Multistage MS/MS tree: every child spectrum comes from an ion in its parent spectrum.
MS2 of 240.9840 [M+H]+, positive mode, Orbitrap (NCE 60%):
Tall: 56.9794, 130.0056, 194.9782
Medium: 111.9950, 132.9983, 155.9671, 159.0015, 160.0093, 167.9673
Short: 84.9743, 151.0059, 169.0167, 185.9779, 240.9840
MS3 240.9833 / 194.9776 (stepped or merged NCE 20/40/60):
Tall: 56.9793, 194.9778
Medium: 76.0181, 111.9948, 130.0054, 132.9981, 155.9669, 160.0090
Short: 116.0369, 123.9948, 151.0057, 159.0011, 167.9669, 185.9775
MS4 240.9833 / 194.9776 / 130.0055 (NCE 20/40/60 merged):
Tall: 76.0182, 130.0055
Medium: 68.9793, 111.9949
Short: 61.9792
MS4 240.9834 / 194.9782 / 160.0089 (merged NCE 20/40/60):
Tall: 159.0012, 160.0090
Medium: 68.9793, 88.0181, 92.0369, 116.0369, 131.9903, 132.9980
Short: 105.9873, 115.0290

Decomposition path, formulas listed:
C9H6ClN2O2S+, minus CH2O2 gives C8H4ClN2S+, minus Cl gives C8H4N2S+
1. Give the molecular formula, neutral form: C9H5ClN2O2S
2. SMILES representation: O=C(O)c1csc(-c2ncccc2Cl)n1
